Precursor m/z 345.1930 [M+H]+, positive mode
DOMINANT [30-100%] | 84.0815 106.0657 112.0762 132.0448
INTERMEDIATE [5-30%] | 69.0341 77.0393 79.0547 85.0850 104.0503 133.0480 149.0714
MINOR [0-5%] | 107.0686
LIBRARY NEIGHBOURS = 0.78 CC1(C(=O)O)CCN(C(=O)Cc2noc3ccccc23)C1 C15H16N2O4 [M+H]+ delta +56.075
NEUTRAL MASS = 344.1848
FORMULA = C18H24N4O3
GROUPS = amide; urea; benzene ring; piperidine
SMILES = NC(=O)Nc1cccc(CNC(=O)C2CCCN(C(=O)C3CC3)C2)c1
INSTRUMENT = Bruker timsTOF Pro 2
COLLISION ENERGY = 60 eV
CCS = 176.1
